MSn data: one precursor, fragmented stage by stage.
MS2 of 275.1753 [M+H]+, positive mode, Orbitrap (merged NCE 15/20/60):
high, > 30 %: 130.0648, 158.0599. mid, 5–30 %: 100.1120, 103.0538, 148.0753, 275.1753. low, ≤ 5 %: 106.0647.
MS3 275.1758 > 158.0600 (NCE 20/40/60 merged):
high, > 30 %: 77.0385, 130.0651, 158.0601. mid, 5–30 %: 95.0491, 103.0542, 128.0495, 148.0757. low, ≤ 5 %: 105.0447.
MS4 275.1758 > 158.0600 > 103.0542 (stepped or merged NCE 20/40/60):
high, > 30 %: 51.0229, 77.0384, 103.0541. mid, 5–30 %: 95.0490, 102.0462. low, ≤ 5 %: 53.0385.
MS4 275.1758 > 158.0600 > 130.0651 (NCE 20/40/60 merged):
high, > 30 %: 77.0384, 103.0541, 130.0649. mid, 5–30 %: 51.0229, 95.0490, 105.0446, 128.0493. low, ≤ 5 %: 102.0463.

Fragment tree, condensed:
C16H23N2O2+ -(C6H15NO)-> C10H8NO+ -(C2HNO)-> C8H7+
C16H23N2O2+ -(C6H15NO)-> C10H8NO+ -(CO)-> C9H8N+
Formula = C16H22N2O2
Smiles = CCC(C)C(CO)NC(=O)c1ccc2ccn(C)c2c1
